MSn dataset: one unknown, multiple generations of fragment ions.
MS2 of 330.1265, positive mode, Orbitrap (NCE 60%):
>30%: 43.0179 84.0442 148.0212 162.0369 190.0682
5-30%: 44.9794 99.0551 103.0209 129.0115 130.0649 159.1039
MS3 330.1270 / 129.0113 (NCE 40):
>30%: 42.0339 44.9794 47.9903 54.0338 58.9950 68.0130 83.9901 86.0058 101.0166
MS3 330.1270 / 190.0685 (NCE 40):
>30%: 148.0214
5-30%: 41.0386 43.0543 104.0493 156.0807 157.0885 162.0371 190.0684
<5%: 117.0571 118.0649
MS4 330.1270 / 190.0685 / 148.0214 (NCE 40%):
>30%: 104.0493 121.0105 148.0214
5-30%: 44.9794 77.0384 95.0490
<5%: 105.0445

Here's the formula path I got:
C17H20N3O2S+, minus C13H15NO gives C4H5N2OS+
C17H20N3O2S+, minus C6H8N2O2 gives C11H12NS+, minus C3H6 gives C8H6NS+
Fragmented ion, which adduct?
[M+H]+
Determine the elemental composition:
C17H19N3O2S
Proposed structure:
CCCn1cc(SCC(=O)Nc2cc(C)on2)c2ccccc21
